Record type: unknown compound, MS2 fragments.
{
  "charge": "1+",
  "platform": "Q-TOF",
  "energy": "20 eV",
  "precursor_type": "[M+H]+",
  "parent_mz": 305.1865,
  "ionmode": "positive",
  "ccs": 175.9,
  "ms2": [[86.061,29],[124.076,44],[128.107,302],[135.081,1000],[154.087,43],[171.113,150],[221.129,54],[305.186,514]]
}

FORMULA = C17H24N2O3
SMILES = C1OCCN(C(=O)NCc2ccc(C)c(OC)c2)C1C1CC1
